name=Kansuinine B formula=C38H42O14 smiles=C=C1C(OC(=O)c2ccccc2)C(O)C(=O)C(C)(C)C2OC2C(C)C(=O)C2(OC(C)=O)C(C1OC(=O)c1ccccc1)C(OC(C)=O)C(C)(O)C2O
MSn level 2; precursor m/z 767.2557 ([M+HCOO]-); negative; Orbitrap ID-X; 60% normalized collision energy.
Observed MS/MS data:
121.029 [100] 59.013 [10]
